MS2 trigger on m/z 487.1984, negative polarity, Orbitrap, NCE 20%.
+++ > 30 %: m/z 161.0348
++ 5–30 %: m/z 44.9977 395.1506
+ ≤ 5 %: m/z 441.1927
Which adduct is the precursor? [M+HCOO]-
Formulas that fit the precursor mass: C26H26N4O3 (-0.7 ppm), C23H32F2O4S (+2.8 ppm), C18H33ClF2N4O2S (+4.8 ppm); 78 CHNOPSFCl formulas within 5 ppm
Identify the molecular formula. C26H26N4O3
State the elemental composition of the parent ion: C27H27N4O5-
Unsaturation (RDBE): 16
Identify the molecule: ETHYL 2-({[2-(1-METHYL-1H-INDOL-3-YL)-2-(PYRIDIN-3-YL)ETHYL]CARBAMOYL}AMINO)BENZOATE
In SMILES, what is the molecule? CCOC(=O)c1ccccc1NC(=O)NCC(c1cccnc1)c1cn(C)c2ccccc12
